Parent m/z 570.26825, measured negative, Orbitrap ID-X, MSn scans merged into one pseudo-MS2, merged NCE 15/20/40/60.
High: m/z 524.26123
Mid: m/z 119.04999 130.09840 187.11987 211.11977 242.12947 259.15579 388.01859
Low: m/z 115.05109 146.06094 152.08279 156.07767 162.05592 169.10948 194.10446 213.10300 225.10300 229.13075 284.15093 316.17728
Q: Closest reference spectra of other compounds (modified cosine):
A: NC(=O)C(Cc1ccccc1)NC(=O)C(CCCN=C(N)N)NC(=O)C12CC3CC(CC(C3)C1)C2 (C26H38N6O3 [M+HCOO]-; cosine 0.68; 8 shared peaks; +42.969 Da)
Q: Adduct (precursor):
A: [M+HCOO]-
Q: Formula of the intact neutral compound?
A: C26H35N7O5
Q: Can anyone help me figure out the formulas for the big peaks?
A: 524.26123 C26H34N7O5-, 259.15579 C14H19N4O-, 242.12947 C14H16N3O-, 211.11977 C9H15N4O2-, 119.04999 C8H7O-
Q: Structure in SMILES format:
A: CC(=O)NC(Cc1ccc(O)cc1)C(=O)NC(CCCN=C(N)N)C(=O)NC(Cc1ccccc1)C(N)=O
Q: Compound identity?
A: DTP3
